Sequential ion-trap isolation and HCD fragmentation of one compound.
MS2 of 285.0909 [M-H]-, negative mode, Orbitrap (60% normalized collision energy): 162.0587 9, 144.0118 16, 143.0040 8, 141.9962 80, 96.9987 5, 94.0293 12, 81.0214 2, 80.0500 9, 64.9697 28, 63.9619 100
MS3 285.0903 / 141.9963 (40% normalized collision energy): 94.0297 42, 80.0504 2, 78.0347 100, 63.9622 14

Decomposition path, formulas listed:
C12H17N2O4S-, minus C7H13NO2 gives C5H4NO2S-
{"formula": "C12H18N2O4S", "smiles": "CC1CCCN(S(=O)(=O)c2cc(C(=O)O)n(C)c2)C1", "name": "1-METHYL-4-[(3-METHYLPIPERIDIN-1-YL)SULFONYL]-1H-PYRROLE-2-CARBOXYLIC ACID"}
